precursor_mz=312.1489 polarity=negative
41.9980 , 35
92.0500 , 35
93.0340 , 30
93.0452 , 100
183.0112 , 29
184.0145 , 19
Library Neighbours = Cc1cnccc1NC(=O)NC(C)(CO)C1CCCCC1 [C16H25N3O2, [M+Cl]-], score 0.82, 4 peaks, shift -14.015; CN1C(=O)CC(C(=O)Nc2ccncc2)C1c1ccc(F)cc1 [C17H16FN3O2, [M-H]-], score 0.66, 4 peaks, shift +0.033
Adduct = [M+Cl]-
Neutral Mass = 277.1790
Formula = C15H23N3O2
Fragments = 93.0452 C5H5N2-; 41.9980 CNO-
Smiles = Cc1nnccc1C(=O)NC1(CO)CCCCCCC1
Instrument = Orbitrap ID-X
Collision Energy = NCE 60%
